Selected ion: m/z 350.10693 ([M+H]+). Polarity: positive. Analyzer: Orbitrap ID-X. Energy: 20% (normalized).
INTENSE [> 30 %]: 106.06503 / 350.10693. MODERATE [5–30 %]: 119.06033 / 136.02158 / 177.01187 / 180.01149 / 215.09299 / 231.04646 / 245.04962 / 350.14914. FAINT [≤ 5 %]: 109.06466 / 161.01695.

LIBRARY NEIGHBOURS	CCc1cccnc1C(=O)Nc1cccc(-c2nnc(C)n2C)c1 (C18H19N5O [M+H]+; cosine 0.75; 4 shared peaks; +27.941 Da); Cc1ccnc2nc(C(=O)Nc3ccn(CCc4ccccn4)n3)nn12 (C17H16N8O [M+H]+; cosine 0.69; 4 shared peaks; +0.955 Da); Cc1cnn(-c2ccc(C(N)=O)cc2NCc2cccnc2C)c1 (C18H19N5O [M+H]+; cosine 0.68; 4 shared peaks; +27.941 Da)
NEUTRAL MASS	349.0997
CANDIDATE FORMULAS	C18H15N5OS (-0.2 ppm), C17H17ClFN3O2 (+0.9 ppm), C10H19N7O3S2 (+1.6 ppm); 39 CHNOPSFCl formulas within 5 ppm
FORMULA	C18H15N5OS
FRAGMENTS	245.04962 C11H9N4OS+, 215.09299 C11H11N4O+, 136.02158 C7H6NS+, 106.06503 C7H8N+
SMILES	s1c(-c2nnc(C(C)=O)n2Nc2ccc(C)cc2)nc2ccccc12
